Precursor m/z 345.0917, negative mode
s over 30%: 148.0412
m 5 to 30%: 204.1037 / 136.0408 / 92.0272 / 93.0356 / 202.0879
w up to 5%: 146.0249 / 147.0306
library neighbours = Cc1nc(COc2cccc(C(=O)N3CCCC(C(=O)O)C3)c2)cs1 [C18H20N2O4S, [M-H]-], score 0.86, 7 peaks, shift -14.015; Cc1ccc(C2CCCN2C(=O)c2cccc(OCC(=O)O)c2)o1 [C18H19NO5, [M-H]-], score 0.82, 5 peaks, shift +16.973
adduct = [M-H]-
formula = C17H18N2O4S
smiles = O(Cc1cscn1)c1cccc(C(=O)N2CCC(C)(C(=O)O)C2)c1
instrument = Bruker timsTOF Pro 2
collision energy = 60 eV
ccs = 178.6
